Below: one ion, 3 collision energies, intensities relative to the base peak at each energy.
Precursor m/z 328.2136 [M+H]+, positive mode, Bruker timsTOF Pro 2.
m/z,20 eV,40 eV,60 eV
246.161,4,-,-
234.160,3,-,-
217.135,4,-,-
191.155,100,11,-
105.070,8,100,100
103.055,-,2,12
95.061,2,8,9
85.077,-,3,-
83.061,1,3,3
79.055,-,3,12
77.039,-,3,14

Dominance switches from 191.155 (C12H19N2+) to 105.070 (C8H9+) across the collision energy range.
Give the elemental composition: C18H25N5O. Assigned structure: Cc1ccccc1CN1CCN(C(=O)NCc2c[nH]nc2C)CC1.
